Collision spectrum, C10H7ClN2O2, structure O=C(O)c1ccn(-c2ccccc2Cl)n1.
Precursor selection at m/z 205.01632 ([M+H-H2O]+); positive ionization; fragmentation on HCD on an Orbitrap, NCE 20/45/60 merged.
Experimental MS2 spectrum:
ions = [
    (75.02253, 18.7),
    (114.03358, 28.4),
    (115.04132, 47.6),
    (122.99922, 7.9),
    (129.01034, 6.6),
    (142.05261, 100.0),
    (150.01074, 7.1)
]
